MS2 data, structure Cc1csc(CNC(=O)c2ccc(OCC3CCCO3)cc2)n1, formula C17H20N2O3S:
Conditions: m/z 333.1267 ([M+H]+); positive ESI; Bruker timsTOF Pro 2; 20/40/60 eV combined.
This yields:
High [over 30%]: [205.0868,121.0292]
Mid [5 to 30%]: [333.1271,85.0657,93.0346]
CCS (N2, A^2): 187.8
